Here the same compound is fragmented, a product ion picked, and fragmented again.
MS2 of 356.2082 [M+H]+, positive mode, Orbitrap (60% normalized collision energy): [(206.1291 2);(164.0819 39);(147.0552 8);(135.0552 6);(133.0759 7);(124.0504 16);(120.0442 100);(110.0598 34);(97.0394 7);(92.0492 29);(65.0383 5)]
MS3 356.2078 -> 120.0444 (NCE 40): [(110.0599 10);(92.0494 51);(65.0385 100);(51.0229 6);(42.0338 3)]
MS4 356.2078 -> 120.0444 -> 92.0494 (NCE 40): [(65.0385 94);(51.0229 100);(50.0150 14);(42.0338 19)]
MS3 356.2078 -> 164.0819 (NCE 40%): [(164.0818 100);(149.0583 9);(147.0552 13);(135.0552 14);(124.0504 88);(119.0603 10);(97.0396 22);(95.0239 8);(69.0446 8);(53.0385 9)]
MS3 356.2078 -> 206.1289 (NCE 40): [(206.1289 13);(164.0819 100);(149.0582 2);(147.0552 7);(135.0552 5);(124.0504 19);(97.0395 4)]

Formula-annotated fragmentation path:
C19H26N5O2+ -(C12H20N4O)-> C7H6NO+ -(CO)-> C6H6N+
C19H26N5O2+ -(C11H16N2O)-> C8H10N3O+
C19H26N5O2+ -(C8H10N2O)-> C11H16N3O+
1. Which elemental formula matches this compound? C19H25N5O2
2. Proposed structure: c1cnc(OCCC)c(N2CCC(N(C)C(=O)c3ccc(C)nc3)C2)n1
3. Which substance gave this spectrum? N,6-DIMETHYL-N-[1-(3-PROPOXYPYRAZIN-2-YL)PYRROLIDIN-3-YL]PYRIDINE-3-CARBOXAMIDE
